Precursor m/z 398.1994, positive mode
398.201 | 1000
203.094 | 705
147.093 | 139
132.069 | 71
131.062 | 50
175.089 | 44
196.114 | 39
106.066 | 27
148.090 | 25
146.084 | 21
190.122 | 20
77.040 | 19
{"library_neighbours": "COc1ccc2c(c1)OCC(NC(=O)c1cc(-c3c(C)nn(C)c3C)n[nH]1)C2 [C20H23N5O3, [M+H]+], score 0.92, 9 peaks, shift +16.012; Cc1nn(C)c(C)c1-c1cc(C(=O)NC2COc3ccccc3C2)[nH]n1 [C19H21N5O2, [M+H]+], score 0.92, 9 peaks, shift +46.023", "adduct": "[M+H]+", "neutral_mass": "397.1914", "candidate_formulas": "C15H30Cl2FN7 (-0.6 ppm), C21H24FN5O2 (+1.8 ppm), C12H27F4N5O5 (-6.8 ppm), C11H27F4N7O2S (+9.6 ppm); 67 CHNOPSFCl formulas within 10 ppm", "formula": "C21H24FN5O2", "precursor_ion": "C21H25FN5O2+", "fragments": "196.114 C11H15FNO+", "groups": "amide; benzene ring; pyrrolidine; pyrazole; aryl fluoride", "smiles": "Cc1nn(C)c(C)c1-c1cc(C(=O)N2CCCC2COc2ccc(F)cc2)[nH]n1", "instrument": "Bruker timsTOF Pro 2", "collision_energy": "20/40/60 eV combined", "ccs": "195.8"}
